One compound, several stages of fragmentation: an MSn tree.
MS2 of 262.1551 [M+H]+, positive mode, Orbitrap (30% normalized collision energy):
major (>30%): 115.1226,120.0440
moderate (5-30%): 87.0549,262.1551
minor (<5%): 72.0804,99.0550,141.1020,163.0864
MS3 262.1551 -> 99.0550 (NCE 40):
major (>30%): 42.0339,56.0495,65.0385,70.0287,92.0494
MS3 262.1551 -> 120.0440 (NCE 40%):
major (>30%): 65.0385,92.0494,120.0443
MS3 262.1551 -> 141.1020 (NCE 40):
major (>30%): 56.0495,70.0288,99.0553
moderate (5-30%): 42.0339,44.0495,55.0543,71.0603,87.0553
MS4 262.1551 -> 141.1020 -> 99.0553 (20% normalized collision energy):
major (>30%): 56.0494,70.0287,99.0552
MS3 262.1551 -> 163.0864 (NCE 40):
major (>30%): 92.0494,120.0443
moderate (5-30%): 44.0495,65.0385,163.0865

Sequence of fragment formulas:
C14H20N3O2+ -(C10H13NO)-> C4H7N2O+
C14H20N3O2+ -(C7H14N2O)-> C7H6NO+
C14H20N3O2+ -(C7H7NO)-> C7H13N2O+ -(C3H6)-> C4H7N2O+
C14H20N3O2+ -(C5H9NO)-> C9H11N2O+
FORMULA	C14H19N3O2
SMILES	C1CNC(=O)C(CCC)N1C(=O)Cc1ccncc1
